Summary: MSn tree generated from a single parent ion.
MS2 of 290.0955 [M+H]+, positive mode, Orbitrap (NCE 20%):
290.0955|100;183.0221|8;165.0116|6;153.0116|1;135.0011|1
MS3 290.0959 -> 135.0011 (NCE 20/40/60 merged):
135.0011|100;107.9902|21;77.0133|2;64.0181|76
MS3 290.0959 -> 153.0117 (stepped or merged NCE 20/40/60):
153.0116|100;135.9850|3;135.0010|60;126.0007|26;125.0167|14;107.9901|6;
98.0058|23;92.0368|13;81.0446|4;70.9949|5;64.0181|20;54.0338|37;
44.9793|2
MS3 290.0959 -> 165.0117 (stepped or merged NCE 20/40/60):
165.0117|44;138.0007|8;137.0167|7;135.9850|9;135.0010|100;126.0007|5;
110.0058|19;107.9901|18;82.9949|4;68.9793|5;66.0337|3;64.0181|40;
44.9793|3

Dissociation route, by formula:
C14H16N3O2S+ -(C8H13NO2)-> C6H3N2S+
C14H16N3O2S+ -(C8H11NO)-> C6H5N2OS+
C14H16N3O2S+ -(C7H11NO)-> C7H5N2OS+
FORMULA	C14H15N3O2S
SMILES	CC(C)(C)c1cc(Cn2cnc3sccc3c2=O)no1
